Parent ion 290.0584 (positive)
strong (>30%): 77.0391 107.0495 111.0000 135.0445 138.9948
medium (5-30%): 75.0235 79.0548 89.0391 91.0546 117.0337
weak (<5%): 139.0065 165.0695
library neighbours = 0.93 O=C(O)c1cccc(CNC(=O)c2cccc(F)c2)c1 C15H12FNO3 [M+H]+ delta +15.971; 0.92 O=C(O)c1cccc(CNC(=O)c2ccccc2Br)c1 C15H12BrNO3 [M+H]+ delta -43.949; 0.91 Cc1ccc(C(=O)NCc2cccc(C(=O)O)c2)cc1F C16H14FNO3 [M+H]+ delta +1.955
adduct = [M+H]+
neutral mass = 289.0506
formula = C15H12ClNO3
smiles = O=C(O)c1cccc(CNC(=O)c2ccc(Cl)cc2)c1
name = 3-{[(4-chlorophenyl)formamido]methyl}benzoic acid
instrument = Bruker timsTOF Pro 2
collision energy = 60 eV
